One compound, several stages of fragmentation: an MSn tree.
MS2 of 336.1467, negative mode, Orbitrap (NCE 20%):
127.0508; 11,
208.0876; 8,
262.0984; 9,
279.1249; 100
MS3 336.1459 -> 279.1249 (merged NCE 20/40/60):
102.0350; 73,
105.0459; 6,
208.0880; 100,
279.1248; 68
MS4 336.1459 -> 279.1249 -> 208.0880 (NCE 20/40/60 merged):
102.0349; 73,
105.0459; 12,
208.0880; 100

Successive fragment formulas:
C18H18N5O2- -(C2H3NO)-> C16H15N4O- -(C3H5NO)-> C13H10N3-
- By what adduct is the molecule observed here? [M-H]-
- Based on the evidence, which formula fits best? C18H19N5O2
- Give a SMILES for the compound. O=C(CCNC(=O)NC)Nc1ccc(-n2ncc3ccccc32)cc1
